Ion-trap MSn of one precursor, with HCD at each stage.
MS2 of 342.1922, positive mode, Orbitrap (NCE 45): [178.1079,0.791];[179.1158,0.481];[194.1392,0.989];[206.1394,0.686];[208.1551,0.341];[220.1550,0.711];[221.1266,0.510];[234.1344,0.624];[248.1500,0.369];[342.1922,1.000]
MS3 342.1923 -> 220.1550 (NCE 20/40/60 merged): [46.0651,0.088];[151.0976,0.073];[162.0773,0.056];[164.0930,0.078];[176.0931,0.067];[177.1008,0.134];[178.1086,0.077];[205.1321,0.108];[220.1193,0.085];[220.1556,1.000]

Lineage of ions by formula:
C18H24N5O2+ -(C7H6O2)-> C11H18N5+
ADDUCT	[M+H]+
FORMULA	C18H23N5O2
SMILES	CN(C)c1nc(N2CCCC2)ncc1NC(=O)COc1ccccc1
